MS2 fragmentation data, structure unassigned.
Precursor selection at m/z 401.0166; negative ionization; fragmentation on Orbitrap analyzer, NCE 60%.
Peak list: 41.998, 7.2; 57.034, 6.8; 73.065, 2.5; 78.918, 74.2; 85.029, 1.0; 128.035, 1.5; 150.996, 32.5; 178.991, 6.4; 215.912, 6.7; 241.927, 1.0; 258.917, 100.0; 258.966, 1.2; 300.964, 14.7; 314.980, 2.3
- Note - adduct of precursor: [M-H]-
- What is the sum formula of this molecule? C15H19BrN2O4S
- Structure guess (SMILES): O=c1c2c(C)c(Br)sc2[nH]c(=O)n1C(C)(C)C(=O)OC(C)(C)C
